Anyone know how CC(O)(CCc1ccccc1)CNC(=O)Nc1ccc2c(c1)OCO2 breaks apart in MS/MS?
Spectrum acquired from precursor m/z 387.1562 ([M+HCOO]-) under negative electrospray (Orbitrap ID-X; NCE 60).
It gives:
(41.998 1.00) CNO-; (44.998 0.66) CHO2-; (65.998 0.05); (95.013 0.07) C5H3O2-; (107.037 0.03) C6H5NO-; (108.045 0.09) C6H6NO-; (134.024 0.04) C7H4NO2-; (136.040 0.20) C7H6NO2-
